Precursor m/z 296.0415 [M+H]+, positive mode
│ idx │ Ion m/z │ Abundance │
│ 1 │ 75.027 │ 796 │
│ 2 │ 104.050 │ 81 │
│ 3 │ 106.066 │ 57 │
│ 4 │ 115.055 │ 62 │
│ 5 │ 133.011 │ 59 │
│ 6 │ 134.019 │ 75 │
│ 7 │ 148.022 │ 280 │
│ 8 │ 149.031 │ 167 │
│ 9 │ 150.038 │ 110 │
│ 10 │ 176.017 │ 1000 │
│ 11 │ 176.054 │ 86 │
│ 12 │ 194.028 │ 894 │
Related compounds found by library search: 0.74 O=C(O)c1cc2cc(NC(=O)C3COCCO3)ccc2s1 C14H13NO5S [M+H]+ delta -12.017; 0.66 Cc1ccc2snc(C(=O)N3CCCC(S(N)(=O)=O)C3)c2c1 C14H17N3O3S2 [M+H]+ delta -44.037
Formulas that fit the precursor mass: C13H5N5O4 (+0.2 ppm), C13H13NO3S2 (+1.8 ppm), C7H11Cl2N7O2 (-3.1 ppm), C12H10ClN3O4 (-6.0 ppm); 50 CHNOPSFCl formulas within 10 ppm
Which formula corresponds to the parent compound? C13H13NO3S2
For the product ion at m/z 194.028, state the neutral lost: C4H6OS
2D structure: CSC(C)C(=O)Nc1ccc2sc(C(=O)O)cc2c1
Which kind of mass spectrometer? Bruker timsTOF Pro 2
Collision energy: stepped 20/40/60 eV
Collision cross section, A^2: 169.7
